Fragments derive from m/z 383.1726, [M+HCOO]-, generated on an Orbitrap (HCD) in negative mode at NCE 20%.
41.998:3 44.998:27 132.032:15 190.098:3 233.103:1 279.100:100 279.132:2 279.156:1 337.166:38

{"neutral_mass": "338.1743", "formula": "C19H22N4O2", "neutral_losses": "CH2O2 (formic acid from the adduct) to 337.166", "smiles": "CN(C)Cc1noc2ccc(NC(=O)NCCc3ccccc3)cc12"}
